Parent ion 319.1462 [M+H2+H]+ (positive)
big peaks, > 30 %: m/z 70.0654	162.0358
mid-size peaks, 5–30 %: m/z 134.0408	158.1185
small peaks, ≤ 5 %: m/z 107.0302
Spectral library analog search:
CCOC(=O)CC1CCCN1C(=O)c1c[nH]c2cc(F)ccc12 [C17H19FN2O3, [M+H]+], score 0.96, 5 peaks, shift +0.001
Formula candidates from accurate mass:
C12H20F4N2OS (+0.1 ppm), C14H18F2N2O4 (-0.6 ppm), C12H21ClN6S (-1.3 ppm), C17H20N2O2S (-4.0 ppm), C12H26ClO5P (+8.3 ppm); 55 CHNOPSFCl formulas within 10 ppm
Composition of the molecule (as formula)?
C17H20N2O2S
Fragment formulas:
162.0358 C9H8NS+; 70.0654 C4H8N+
Connectivity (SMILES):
NC(=O)CCC1CCN(C(=O)c2ccc3sccc3c2)CC1
Instrument:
Bruker timsTOF Pro 2
CE:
40 eV
Collision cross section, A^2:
175.6
